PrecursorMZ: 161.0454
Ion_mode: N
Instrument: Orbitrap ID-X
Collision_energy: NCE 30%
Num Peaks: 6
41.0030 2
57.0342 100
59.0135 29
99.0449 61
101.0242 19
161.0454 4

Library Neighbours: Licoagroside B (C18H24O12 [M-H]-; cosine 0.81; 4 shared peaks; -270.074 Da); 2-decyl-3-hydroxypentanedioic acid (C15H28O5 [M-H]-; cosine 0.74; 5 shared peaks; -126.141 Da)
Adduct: [M-H]-
Formula: C6H10O5
Fragments: 101.0242 C4H5O3-; 99.0449 C5H7O2-; 59.0135 C2H3O2-; 57.0342 C3H5O-
Diagnostic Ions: 59.0135 = acetate or sugar cross-ring ion
Class: Fatty acids and conjugates
Name: Meglutol
Smiles: CC(O)(CC(=O)O)CC(=O)O
